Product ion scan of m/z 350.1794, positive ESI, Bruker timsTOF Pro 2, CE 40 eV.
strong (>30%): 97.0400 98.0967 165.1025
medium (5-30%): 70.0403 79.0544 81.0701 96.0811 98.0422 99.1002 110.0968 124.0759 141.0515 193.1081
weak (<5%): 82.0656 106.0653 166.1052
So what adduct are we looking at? [M+H]+
Formula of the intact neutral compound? C17H21F2N5O
Translate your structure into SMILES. O=C(NCCc1ccc(F)c(F)c1)N1CCC(Cn2ccnn2)CC1
